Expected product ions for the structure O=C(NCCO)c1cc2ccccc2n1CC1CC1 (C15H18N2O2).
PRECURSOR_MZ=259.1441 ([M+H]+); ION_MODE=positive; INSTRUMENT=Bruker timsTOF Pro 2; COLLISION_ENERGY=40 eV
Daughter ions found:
116.050|30% <C8H6N+> / 118.066|24% <C8H8N+> / 130.066|56% <C9H8N+> / 144.045|100% <C9H6NO+> / 154.065|41% <C11H8N+> / 155.073|46% <C11H9N+>
168.082|17% <C12H10N+> / 170.097|61% <C12H12N+>
Ion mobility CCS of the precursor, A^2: 159.9
